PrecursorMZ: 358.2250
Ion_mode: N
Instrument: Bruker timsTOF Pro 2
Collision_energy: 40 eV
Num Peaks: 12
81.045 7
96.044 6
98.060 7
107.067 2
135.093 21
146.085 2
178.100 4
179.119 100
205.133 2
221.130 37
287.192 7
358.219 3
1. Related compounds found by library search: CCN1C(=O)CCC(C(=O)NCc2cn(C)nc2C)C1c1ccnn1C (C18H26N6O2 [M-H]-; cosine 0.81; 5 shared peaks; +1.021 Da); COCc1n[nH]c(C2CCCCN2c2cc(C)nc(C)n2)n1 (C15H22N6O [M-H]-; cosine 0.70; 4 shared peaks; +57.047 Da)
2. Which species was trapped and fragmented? [M-H]-
3. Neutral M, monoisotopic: 359.2321
4. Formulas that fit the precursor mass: C19H29N5O2 (+0.4 ppm), C16H30FN5O3 (-2.8 ppm), C17H28F3N5 (+7.2 ppm); 18 CHNOPSFCl formulas within 10 ppm
5. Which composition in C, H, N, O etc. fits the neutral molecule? C19H29N5O2
6. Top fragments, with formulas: 221.130 C12H17N2O2-, 179.119 C10H15N2O-, 135.093 C8H11N2-
7. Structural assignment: CCN1C(=O)CCC(C(=O)NCC2=CCN(C)CC2)C1c1ccnn1C
